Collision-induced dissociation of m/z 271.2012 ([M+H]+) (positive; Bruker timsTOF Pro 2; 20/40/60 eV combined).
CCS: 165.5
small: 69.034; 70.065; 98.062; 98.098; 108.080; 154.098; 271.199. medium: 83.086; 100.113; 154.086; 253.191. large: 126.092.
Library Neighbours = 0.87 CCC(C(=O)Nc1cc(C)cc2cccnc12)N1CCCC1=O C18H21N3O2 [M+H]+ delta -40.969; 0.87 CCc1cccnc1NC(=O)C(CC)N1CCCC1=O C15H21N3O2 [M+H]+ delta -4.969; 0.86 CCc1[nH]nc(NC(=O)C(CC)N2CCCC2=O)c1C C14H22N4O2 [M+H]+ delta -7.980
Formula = C14H26N2O3
Smiles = CCC(C(=O)NC(CO)CC(C)C)N1CCCC1=O
Name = N-(1-hydroxy-4-methylpentan-2-yl)-2-(2-oxopyrrolidin-1-yl)butanamide
